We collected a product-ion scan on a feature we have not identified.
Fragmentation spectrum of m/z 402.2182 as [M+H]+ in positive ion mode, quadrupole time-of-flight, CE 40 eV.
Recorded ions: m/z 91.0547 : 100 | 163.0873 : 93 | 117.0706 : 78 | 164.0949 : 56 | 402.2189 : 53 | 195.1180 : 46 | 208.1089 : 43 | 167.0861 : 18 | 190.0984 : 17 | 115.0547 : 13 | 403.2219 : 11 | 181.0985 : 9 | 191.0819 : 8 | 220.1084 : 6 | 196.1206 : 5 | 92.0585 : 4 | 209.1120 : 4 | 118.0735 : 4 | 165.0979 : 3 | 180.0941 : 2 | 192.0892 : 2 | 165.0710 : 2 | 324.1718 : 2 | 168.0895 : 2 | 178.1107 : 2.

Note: [M+H]+ assumed; M = 402.2182 - 1.0073 = 401.2109 Da.
Considering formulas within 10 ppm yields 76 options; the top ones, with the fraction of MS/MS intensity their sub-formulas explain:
C16H29FN7O2P +1.2 ppm, 93%
C22H28FN3O3 -1.4 ppm, 94%
C25H27N3O2 +1.5 ppm, 94%
C20H28ClN7 +3.6 ppm, 85%
Tied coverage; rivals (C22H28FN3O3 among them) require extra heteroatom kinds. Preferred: C25H27N3O2, +1.5 ppm, RDBE 14.
Working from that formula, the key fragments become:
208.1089 C10H14N3O2+, loss of C15H14
195.1180 C15H15+, loss of C10H13N3O2
190.0984 C10H12N3O+, loss of C15H16O
167.0861 C13H11+, loss of C12H17N3O2
164.0949 C9H12N2O+, loss of C16H16NO
163.0873 C9H11N2O+, loss of C16H17NO
117.0706 C9H9+, loss of C16H19N3O2
Structural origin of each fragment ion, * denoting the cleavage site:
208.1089 *NC(=O)c1cc(N2CCOCC2)ccn1
195.1180 *CC(C)(c1ccccc1)c1ccccc1
167.0861 *C(*)(c1ccccc1)c1ccccc1
164.0949 *c1cc(N2CCOCC2)ccn1
Formula C25H27N3O2 - structure CC(CNC(=O)c1cc(N2CCOCC2)ccn1)(c1ccccc1)c1ccccc1.
